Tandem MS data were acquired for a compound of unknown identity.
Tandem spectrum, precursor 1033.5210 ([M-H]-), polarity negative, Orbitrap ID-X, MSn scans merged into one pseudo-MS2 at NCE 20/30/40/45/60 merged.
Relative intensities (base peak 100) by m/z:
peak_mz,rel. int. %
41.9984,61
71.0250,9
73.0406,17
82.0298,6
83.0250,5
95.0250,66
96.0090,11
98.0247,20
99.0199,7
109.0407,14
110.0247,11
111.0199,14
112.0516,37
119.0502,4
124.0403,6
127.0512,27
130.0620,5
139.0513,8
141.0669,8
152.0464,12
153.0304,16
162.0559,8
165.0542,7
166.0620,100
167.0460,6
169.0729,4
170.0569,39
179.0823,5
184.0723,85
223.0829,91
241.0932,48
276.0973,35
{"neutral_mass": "1034.5284", "fragments": "41.9984 CNO-", "formula": "C47H74N10O16", "groups": "carboxylic acid; amide; lactam; phenol; alcohol; benzene ring; long alkyl chain", "name": "Bacillomycin Lc 2", "smiles": "CC(C)CCCCCCCCCC1CC(=O)NC(CC(N)=O)C(=O)NC(Cc2ccc(O)cc2)C(=O)NC(CC(N)=O)C(=O)NC(CO)C(=O)NC(CCC(=O)O)C(=O)NC(CO)C(=O)NC(C(C)O)C(=O)N1"}
